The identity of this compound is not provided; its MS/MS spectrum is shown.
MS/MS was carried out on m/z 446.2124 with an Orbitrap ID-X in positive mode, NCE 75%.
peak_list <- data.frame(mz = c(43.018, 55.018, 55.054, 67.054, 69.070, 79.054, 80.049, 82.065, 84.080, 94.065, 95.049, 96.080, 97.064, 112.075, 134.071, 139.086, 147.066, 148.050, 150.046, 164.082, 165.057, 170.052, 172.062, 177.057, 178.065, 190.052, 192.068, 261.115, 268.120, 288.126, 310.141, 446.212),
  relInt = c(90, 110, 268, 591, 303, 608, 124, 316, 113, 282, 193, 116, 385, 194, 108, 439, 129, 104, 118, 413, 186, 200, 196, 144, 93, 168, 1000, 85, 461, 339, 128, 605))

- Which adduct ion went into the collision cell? [M+H]+
- What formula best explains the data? C21H25F2N7O2
- Best-matching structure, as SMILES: Nc1cc(C(F)F)c(-c2nc(N3C4CCC3COC4)nc(N3C4CCC3COC4)n2)cn1
